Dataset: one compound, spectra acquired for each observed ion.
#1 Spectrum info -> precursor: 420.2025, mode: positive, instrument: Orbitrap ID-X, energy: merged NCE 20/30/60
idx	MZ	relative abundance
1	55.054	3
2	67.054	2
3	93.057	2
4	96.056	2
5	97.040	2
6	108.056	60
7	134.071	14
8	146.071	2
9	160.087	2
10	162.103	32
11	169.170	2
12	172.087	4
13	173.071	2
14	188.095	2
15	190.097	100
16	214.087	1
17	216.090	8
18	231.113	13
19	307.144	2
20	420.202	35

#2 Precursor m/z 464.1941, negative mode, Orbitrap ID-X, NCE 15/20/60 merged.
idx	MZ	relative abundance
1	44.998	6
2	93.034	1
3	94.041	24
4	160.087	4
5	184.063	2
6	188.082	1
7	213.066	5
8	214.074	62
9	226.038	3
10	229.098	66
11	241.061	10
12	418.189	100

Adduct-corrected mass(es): 419.1952 from 420.2025 as [M+H]+; 419.1959 from 464.1941 as [M+HCOO]-.
Assigned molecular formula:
C23H25N5O3
Label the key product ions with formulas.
from the [M+H]+ precursor, 231.113 C13H15N2O2+, 190.097 C10H12N3O+, 162.103 C9H12N3+, 134.071 C7H8N3+, 108.056 C5H6N3+
Connectivity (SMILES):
COc1cc(OC)cc(-c2cccc(NC(=O)C3CCN(c4cnccn4)CC3)n2)c1
